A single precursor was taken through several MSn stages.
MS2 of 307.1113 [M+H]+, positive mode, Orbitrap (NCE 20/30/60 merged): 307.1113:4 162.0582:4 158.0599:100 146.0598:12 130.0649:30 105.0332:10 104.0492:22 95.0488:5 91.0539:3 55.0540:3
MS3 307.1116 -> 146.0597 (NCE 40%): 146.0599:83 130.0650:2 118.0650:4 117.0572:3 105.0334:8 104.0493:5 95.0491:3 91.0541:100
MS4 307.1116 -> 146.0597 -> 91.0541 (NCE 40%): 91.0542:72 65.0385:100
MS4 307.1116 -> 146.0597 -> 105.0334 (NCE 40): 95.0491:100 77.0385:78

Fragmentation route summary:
C15H19N2O3S+ -(C6H11NO2S)-> C9H8NO+ -(C2HNO)-> C7H7+
C15H19N2O3S+ -(C6H11NO2S)-> C9H8NO+ -(C2H3N)-> C7H5O+
1. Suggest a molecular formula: C15H18N2O3S
2. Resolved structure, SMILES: CN(Cc1cnc(-c2ccccc2)o1)C1CCS(=O)(=O)C1
